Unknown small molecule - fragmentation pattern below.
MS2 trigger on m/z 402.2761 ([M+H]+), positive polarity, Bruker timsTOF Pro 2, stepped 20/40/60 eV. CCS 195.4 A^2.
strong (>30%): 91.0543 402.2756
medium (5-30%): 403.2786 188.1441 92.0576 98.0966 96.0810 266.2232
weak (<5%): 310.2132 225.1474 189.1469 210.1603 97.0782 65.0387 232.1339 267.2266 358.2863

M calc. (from [M+H]+): 402.2761 - 1.0073 = 401.2688 Da
Elemental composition C23H35N3O3 (+2.4 ppm, RDBE 8), picked from 31 formulas within 10 ppm.
Explaining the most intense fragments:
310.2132 C16H28N3O3+, loss of toluene (C7H8)
266.2232 C15H28N3O+, loss of C8H8O2
188.1441 C13H18N+, loss of C10H18N2O3
98.0966 C6H12N+, loss of C17H24N2O3
96.0810 C6H10N+, loss of C17H26N2O3
91.0543 C7H7+, loss of C16H29N3O3; benzyl/tropylium
Likely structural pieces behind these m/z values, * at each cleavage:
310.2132 *OC(=O)N1CCC(CN2CCN(C(=O)C(C)(C)C)CC2)CC1
266.2232 *N1CCC(CN2CCN(C(=O)C(C)(C)C)CC2)CC1
98.0966 *CC1CCN(*)CC1
96.0810 *CC1CCN(*)CC1
Final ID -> CC(C)(C)C(=O)N1CCN(CC2CCN(C(=O)OCc3ccccc3)CC2)CC1 | C23H35N3O3
